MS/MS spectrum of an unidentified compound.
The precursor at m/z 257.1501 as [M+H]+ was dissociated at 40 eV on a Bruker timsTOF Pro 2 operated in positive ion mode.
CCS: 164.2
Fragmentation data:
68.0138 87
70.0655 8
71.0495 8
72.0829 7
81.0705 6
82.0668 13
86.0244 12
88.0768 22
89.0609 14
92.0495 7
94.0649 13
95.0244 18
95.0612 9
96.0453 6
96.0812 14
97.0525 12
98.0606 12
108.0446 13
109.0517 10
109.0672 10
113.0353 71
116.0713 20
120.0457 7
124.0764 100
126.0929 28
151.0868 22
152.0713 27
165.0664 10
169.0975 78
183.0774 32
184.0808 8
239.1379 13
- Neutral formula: C12H20N2O4
- What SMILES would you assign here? CCC(C)c1cc(C(=O)NC(C)(CO)CO)on1
- What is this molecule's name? 3-(butan-2-yl)-N-(1,3-dihydroxy-2-methylpropan-2-yl)-1,2-oxazole-5-carboxamide
